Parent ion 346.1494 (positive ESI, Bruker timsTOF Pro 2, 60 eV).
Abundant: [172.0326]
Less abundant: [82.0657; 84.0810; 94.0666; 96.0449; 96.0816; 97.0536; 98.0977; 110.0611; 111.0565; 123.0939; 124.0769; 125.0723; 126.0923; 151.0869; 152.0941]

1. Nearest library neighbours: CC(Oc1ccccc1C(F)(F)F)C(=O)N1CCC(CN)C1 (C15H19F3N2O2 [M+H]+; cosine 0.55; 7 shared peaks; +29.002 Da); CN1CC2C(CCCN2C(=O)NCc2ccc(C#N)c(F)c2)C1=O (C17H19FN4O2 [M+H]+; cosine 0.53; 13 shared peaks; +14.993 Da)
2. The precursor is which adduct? [M+H]+
3. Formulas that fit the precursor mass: C14H18F3N5O2 (+2.5 ppm), C10H25Cl2N7O2 (-7.4 ppm), C20H16FN5 (+9.1 ppm); 57 CHNOPSFCl formulas within 10 ppm
4. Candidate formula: C14H18F3N5O2
5. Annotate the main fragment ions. 126.0923 C7H12NO+, 96.0816 C6H10N+, 96.0449 C5H6NO+
6. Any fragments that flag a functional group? 84.0810 = tetrahydropyridinium (piperidine type)
7. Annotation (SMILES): CN1CC2C(CCCN2C(=O)Nc2cn(C)nc2C(F)(F)F)C1=O
